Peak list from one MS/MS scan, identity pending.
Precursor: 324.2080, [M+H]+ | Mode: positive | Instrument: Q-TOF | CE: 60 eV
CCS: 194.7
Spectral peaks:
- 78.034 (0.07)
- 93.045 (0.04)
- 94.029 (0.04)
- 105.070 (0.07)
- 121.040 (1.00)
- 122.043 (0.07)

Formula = C20H25N3O
Smiles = Cc1ccc(CCC2CCN(C(=O)Nc3cccnc3)CC2)cc1
